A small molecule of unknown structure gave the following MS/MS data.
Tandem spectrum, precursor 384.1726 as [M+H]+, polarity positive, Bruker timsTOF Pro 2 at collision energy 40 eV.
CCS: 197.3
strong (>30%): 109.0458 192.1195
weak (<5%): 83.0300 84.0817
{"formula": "C21H22FN3O3", "smiles": "O=C1COc2c(cccc2NC(=O)C2CCCCN2Cc2ccc(F)cc2)N1", "name": "1-[(4-fluorophenyl)methyl]-N-(3-oxo-3,4-dihydro-2H-1,4-benzoxazin-8-yl)piperidine-2-carboxamide"}
